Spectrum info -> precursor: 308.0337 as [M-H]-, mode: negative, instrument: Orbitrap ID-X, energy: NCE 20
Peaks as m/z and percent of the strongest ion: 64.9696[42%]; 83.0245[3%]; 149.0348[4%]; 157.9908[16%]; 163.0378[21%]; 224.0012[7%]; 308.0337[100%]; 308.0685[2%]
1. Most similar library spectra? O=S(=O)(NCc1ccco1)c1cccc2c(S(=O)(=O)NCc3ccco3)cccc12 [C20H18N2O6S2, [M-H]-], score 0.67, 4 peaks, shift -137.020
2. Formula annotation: C12H11N3O5S
3. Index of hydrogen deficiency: 9
4. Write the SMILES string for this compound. o1cccc1CNS(=O)(=O)c1ccc(-c2nnc(C)o2)o1
5. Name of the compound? N-[(FURAN-2-YL)METHYL]-5-(5-METHYL-1,3,4-OXADIAZOL-2-YL)FURAN-2-SULFONAMIDE
